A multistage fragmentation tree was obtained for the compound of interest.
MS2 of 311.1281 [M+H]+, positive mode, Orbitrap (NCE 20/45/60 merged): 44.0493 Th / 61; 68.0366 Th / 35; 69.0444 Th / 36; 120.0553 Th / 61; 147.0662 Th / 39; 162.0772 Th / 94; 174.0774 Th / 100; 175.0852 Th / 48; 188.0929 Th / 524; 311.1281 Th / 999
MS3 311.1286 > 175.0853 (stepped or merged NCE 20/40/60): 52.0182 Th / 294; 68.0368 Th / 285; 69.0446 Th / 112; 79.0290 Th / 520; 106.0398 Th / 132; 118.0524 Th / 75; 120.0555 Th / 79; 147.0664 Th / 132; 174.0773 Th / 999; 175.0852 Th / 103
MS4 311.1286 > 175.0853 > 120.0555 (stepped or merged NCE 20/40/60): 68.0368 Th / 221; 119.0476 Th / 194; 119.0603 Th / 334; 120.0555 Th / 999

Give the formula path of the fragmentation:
C12H19N6O2S+ -(C4H10NO2S)-> C8H9N5+ -(C2H3N2)-> C6H6N3+
Question: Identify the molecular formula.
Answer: C12H18N6O2S
Question: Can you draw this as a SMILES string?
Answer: CCCS(=O)(=O)NCCNc1ccc(-n2cccn2)nn1
